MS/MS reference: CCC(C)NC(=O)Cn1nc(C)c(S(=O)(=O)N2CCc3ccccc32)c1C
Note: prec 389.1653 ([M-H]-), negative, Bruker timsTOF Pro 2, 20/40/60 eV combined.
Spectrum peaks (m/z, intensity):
  107.0621 30 C6H7N2-
  108.0698 24 C6H8N2-
  109.0779 23 C6H9N2-
  116.0529 2
  171.0226 18 C6H7N2O2S-
  172.0316 36
  173.0391 52 C6H9N2O2S-
  272.1065 6 C11H18N3O3S-
  276.0821 2 C13H14N3O2S-
  290.0976 100 C14H16N3O2S-
  389.1658 64 C19H25N4O3S-
